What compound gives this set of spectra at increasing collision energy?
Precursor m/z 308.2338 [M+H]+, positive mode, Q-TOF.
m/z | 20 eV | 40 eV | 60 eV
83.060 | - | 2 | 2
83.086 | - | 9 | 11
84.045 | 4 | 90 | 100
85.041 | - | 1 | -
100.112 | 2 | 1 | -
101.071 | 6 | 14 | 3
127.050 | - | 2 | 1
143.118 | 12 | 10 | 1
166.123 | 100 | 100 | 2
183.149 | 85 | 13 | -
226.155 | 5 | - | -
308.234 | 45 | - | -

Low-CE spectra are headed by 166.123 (C10H16NO+); high-CE spectra are headed by 84.045 (C4H6NO+).
Empirical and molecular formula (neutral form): C17H29N3O2
Suggested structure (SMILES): O=C(NC1CCCCC1)NC1CC(=O)N(C2CCCCC2)C1
